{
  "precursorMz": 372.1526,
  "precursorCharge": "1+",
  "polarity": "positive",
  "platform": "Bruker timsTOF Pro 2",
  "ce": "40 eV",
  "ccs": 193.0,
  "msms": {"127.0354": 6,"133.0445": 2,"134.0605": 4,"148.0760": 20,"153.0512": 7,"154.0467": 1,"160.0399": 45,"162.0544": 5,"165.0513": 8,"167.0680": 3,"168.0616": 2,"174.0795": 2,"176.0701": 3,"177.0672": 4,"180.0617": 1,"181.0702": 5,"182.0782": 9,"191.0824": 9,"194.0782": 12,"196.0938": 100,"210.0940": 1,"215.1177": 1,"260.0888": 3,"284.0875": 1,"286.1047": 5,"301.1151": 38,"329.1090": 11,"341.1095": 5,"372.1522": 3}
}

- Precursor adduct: [M+H]+
- Formula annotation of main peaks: 301.1151 C17H15F2N2O+; 196.0938 C11H12F2N+; 160.0399 C9H6NO2+
- Annotation, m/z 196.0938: C11H12F2N+
- Neutral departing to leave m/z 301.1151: C3H5NO
- Anyone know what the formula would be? C20H19F2N3O2
- Index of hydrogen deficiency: 12
- Tentative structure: Cc1ccc2oc(C(=O)NC3CCN(C)C3c3ccc(F)c(F)c3)cc2n1
- What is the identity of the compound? N-[2-(3,4-difluorophenyl)-1-methylpyrrolidin-3-yl]-5-methylfuro[3,2-b]pyridine-2-carboxamide
